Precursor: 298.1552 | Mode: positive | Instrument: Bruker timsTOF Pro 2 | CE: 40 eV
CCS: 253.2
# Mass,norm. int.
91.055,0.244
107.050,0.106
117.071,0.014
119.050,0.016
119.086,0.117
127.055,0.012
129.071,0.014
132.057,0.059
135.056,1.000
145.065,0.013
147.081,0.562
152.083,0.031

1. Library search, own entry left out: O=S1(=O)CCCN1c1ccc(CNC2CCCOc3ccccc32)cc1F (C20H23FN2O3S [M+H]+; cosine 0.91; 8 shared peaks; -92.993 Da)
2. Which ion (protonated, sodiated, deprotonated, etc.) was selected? [M+H]+
3. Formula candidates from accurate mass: C17H19N3O2 (+0.7 ppm), C16H24ClNO2 (-5.5 ppm), C15H18F3N3 (+8.9 ppm); 23 CHNOPSFCl formulas within 10 ppm
4. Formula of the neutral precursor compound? C17H19N3O2
5. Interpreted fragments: 152.083 C7H10N3O+; 147.081 C10H11O+; 135.056 C7H7N2O+; 132.057 C7H6N3+; 119.086 C9H11+; 107.050 C7H7O+; 91.055 C7H7+
6. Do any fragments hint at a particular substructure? 91.055 = benzyl/tropylium
7. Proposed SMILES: O=C(NC1CCCOc2ccccc21)c1cc2n(n1)CCC2
